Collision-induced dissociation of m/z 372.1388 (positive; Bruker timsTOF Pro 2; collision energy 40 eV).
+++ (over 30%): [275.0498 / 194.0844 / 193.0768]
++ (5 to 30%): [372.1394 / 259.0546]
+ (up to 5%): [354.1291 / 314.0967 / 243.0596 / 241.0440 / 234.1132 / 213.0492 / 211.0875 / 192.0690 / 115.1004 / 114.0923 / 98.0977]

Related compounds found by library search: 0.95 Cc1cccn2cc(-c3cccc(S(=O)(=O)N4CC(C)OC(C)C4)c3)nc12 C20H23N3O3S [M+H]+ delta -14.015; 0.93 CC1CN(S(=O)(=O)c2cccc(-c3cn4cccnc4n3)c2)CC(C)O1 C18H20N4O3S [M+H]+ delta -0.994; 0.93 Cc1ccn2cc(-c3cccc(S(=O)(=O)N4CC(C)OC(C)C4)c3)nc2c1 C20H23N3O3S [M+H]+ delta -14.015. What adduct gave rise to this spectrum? [M+H]+. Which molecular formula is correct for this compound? C19H21N3O3S. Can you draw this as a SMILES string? S(=O)(=O)(c1cccc(-c2cn3ccccc3n2)c1)N1CC(C)OC(C)C1.
